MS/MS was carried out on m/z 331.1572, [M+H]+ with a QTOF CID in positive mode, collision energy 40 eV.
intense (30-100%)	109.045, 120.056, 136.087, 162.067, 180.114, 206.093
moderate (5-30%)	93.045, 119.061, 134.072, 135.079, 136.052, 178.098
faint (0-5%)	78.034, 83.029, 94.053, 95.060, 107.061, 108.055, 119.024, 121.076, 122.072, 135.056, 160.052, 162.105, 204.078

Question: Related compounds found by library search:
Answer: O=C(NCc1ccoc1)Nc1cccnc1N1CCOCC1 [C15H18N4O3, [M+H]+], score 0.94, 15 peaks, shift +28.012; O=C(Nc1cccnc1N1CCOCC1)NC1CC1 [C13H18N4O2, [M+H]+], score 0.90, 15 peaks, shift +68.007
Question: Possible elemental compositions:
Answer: C12H22F4N4S (-0.6 ppm), C17H19FN4O2 (+2.2 ppm), C15H24FN2O3P (-2.8 ppm), C14H23ClF4N2 (+4.0 ppm); 50 CHNOPSFCl formulas within 10 ppm
Question: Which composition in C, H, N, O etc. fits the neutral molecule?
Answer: C17H19FN4O2
Question: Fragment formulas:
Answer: 206.093 C10H12N3O2+, 136.087 C7H10N3+, 109.045 C7H6F+
Question: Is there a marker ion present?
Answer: 109.045 = fluorobenzyl
Question: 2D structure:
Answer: c1(N2CCOCC2)ncccc1NC(=O)NCc1cccc(F)c1
Question: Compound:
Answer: 3-[(3-fluorophenyl)methyl]-1-[2-(morpholin-4-yl)pyridin-3-yl]urea
